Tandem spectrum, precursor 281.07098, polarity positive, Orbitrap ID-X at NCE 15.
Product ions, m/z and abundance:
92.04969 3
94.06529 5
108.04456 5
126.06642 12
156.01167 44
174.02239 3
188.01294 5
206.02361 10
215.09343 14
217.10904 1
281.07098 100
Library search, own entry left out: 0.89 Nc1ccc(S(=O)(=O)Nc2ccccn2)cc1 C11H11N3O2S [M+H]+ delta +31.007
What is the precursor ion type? [M+H]+
Monoisotopic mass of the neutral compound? 280.0630
Formulas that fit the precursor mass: C6H15F3N4OS2 (-0.8 ppm), C12H18Cl2O3 (+1.4 ppm), C11H12N4O3S (+2.5 ppm); 22 CHNOPSFCl formulas within 5 ppm
Proposed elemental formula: C11H12N4O3S
Write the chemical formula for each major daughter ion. 188.01294 C5H6N3O3S+, 156.01167 C6H6NO2S+, 126.06642 C5H8N3O+, 94.06529 C6H8N+, 92.04969 C6H6N+
Which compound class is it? Benzene and substituted derivatives / Benzenesulfonamides
Structure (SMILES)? COc1cnc(NS(=O)(=O)c2ccc(N)cc2)nc1
Which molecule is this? sulfameter
